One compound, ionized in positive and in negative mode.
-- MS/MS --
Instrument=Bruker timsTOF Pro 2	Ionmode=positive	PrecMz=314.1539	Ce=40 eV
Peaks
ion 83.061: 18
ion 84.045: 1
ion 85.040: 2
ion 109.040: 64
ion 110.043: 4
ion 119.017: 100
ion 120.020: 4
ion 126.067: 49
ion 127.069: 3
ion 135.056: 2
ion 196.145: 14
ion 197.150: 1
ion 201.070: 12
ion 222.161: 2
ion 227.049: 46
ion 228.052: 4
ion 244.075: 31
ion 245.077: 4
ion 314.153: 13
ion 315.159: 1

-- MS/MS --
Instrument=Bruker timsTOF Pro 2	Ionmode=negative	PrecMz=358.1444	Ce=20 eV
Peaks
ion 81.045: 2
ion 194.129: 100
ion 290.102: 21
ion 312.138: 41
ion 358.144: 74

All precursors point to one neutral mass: 313.1466 from 314.1539 as [M+H]+; 313.1462 from 358.1444 as [M+HCOO]-.
{"formula": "C14H23N3O3S", "fragments": "from the [M+HCOO]- precursor, 312.138 C14H22N3O3S-, 194.129 C10H16N3O-", "smiles": "Cc1c(C(=O)NCC(C)(C)C)cnn1C1CCS(=O)(=O)C1"}
